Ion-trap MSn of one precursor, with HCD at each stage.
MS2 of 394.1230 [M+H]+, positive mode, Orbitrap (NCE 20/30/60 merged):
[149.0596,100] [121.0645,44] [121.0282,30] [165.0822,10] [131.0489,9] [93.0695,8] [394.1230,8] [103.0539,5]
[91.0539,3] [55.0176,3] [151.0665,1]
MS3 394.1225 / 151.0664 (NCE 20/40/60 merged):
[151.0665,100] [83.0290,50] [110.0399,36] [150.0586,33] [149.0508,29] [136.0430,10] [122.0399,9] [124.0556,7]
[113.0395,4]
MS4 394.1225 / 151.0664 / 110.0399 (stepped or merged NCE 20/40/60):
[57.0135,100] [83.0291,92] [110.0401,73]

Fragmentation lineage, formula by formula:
C18H21FN3O4S+, minus C10H13NO4S gives C8H8FN2+, minus C2H3N gives C6H5FN+
1. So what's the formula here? C18H20FN3O4S
2. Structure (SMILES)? CCOc1ccccc1C(=O)NCCN1c2cc(F)ccc2N(C)S1(=O)=O
